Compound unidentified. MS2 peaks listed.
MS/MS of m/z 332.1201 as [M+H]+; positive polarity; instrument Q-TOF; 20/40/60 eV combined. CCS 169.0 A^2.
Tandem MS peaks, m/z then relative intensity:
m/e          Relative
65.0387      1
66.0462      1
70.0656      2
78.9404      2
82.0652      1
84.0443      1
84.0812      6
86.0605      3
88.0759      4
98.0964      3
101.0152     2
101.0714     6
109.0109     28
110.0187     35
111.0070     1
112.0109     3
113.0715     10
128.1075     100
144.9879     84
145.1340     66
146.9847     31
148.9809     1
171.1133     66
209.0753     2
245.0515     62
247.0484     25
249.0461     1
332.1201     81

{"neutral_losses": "C4H9NO (morpholine) to 245.0515", "formula": "C14H22ClN3O2S", "groups": "tertiary amine, urea, morpholine, thiophene, aryl chloride", "smiles": "CC(CN1CCOCC1)NC(=O)NCCc1ccc(Cl)s1"}
